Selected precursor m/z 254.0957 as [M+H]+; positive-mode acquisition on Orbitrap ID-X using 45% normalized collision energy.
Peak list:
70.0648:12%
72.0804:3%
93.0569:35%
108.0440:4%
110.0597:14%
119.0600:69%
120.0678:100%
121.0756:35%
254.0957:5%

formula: C11H15N3O2S
groups: sulfonamide, pyridine, pyrrolidine
smiles: O=S(=O)(N1CCCC1)N1CCc2cccnc21
